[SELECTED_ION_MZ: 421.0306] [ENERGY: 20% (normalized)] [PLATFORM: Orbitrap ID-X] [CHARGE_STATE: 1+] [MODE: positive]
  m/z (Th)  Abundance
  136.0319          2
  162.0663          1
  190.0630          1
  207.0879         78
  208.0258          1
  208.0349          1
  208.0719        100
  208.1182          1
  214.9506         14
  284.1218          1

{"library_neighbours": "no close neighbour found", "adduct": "[M+H]+", "formula": "C17H14BrFN4O3", "fragments": "214.9506 C8H5BrFO+, 207.0879 C9H11N4O2+", "smiles": "c1c(Br)c(F)cc2c1C(NC(=O)c1nc(-c3cnn(C)c3)oc1C)CO2"}
